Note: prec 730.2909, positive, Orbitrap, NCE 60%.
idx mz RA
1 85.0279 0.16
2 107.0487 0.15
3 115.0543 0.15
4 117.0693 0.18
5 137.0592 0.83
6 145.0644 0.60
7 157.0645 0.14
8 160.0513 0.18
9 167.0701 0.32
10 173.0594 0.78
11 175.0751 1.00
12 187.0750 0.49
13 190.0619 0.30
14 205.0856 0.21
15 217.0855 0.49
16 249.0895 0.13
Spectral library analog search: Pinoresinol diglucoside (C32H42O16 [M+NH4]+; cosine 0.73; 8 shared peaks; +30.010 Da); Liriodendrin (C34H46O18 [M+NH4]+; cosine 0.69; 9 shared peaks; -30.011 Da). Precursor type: [M+NH4]+. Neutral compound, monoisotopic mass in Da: 712.2578. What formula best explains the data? C33H44O17. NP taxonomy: Shikimates and Phenylpropanoids / Lignans / Furofuranoid lignans. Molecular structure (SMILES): O(C)c1cc(C2OCC3C(c4ccc(OC5OC(CO)C(O)C(O)C5O)c(OC)c4)OCC23)cc(OC)c1OC1OC(CO)C(O)C(O)C1O. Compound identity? (+)-Medioresinol Di-O-.
